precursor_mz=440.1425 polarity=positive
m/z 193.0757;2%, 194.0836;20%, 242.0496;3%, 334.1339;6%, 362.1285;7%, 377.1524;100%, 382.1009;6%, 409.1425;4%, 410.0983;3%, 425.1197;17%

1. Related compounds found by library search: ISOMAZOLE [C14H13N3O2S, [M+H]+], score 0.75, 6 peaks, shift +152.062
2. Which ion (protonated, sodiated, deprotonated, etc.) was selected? [M+H]+
3. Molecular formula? C26H21N3O2S
4. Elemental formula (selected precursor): C26H22N3O2S+
5. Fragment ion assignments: 425.1197 C25H19N3O2S+, 382.1009 C23H16N3OS+, 377.1524 C25H19N3O+, 362.1285 C24H16N3O+, 334.1339 C23H16N3+, 194.0836 C13H10N2+
6. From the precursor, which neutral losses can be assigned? CH3 (a methyl radical) to 425.1197
7. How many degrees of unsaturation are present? 18
8. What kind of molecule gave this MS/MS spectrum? Imidazoles
9. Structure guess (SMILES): COc1ccc2cc(-c3nc(-c4ccc([S+](C)[O-])cc4)[nH]c3-c3ccncc3)ccc2c1
10. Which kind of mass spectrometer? Orbitrap ID-X
11. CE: NCE 60%
